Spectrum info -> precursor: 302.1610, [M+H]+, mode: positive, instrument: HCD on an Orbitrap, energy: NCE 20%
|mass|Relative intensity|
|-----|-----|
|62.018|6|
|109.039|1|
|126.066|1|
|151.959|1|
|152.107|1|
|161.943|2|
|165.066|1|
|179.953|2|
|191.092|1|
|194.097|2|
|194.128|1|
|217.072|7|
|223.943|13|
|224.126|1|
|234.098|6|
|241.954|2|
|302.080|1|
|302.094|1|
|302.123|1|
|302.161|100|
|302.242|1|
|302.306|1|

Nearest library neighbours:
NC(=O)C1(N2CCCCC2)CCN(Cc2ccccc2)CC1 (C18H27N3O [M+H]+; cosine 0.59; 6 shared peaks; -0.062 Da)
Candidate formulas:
C15H19N5O2 (-0.5 ppm), C12H23ClF3N3 (+1.5 ppm), C10H22F3N5S (-3.6 ppm), C9H25Cl2N7 (-3.7 ppm), C10H19F4N5O (+3.8 ppm); 12 CHNOPSFCl formulas within 5 ppm
Based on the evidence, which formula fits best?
C15H19N5O2
Structure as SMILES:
[nH]1c(C)cc(=O)nc1-n1ncc(C(=O)NC2CCCC2)c1C
